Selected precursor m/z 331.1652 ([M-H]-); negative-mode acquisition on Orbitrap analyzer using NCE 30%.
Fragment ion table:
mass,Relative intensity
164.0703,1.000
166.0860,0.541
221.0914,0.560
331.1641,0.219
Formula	C18H24N2O4
Fragments	221.0914 C11H13N2O3-, 166.0860 C9H12NO2-, 164.0703 C9H10NO2-
Smiles	COC(=O)c1ccc(NC(=O)CNC(=O)C2CCCCC2)c(C)c1
